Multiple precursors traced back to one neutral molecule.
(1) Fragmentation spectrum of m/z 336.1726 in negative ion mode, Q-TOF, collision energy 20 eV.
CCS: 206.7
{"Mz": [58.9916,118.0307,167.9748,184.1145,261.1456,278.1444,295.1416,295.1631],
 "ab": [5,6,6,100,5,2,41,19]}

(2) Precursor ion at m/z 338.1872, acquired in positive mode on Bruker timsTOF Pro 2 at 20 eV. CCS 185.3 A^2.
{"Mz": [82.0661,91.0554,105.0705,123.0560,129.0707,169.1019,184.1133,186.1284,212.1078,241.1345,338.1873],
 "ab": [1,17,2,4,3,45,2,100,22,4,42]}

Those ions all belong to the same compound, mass 337.1799 from 336.1726 as [M-H]-; 337.1799 from 338.1872 as [M+H]+.
{"formula": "C20H23N3O2", "fragments": "from the [M+H]+ precursor, 212.1078 C14H14NO+; 186.1284 C13H16N+; 169.1019 C13H13+; 123.0560 C6H7N2O+; 91.0554 C7H7+", "smiles": "CCc1onc(C)c1NC(=O)N1C2C=C(c3ccccc3)CC1CC2", "name": "N-(5-ethyl-3-methyl-1,2-oxazol-4-yl)-3-phenyl-8-azabicyclo[3.2.1]oct-2-ene-8-carboxamide"}
